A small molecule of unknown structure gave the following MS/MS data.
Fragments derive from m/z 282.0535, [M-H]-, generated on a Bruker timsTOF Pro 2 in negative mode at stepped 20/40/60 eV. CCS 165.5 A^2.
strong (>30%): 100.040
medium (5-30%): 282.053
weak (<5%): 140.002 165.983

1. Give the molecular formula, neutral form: C13H14ClNO4
2. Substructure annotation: carboxylic acid; amide; methoxy; benzene ring; aryl chloride
3. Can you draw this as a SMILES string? COc1ccc(Cl)cc1CC(=O)NC1(C(=O)O)CC1
